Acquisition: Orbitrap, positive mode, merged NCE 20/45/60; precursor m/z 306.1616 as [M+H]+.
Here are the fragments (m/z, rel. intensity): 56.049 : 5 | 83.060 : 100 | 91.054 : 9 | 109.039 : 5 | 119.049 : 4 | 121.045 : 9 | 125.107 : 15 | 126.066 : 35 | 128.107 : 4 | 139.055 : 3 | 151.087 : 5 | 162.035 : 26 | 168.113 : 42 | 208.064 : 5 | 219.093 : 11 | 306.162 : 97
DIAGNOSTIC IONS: 91.054 = benzyl/tropylium
FORMULA: C16H20FN3O2
RDBE: 8
SMILES: CC(C)c1cc(C(=O)NC(CO)c2ccc(F)cc2)n(C)n1
